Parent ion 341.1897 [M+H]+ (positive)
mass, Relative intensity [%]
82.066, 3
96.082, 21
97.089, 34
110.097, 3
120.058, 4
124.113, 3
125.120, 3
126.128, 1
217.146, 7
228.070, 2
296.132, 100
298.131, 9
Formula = C17H28N2O3S
Neutral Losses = C2H7N (dimethylamine or ethylamine) to 296.132
Groups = sulfone; tertiary amine; benzene ring; piperidine
Smiles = CN(C)CC1CCN(CCOc2cccc(S(C)(=O)=O)c2)CC1
Instrument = Bruker timsTOF Pro 2
Collision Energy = 40 eV
Ccs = 172.4
